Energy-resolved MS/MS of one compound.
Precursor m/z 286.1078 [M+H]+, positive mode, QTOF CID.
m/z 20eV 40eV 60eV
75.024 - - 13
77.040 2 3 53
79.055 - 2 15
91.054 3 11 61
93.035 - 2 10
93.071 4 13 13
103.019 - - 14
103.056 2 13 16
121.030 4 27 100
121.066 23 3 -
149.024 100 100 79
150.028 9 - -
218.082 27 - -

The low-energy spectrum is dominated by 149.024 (C8H5O3+), the high-energy spectrum by 121.030 (C7H5O2+).
- Assign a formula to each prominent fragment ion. 218.082 C12H12NO3+; 149.024 C8H5O3+; 121.066 C8H9O+; 121.030 C7H5O2+; 103.056 C8H7+; 103.019 C7H3O+; 93.071 C7H9+; 91.054 C7H7+
- What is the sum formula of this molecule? C16H15NO4
- Structure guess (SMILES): C1CC(c2ccco2)N(C(=O)c2ccc(C(=O)O)cc2)C1
